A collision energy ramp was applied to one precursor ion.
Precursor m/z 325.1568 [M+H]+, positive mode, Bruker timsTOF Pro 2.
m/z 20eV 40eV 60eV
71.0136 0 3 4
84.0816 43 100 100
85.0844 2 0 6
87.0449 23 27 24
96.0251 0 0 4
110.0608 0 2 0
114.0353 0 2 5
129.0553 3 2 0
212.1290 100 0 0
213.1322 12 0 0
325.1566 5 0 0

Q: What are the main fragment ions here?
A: 87.0449 C4H7O2+, 84.0816 C5H10N+
Q: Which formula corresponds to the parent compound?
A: C16H21FN2O4
Q: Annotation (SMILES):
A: O=C(CC1OCCCO1)N1CCCC(Oc2ncccc2F)C1
Q: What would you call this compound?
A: 2-(1,3-dioxan-2-yl)-1-{3-[(3-fluoropyridin-2-yl)oxy]piperidin-1-yl}ethan-1-one
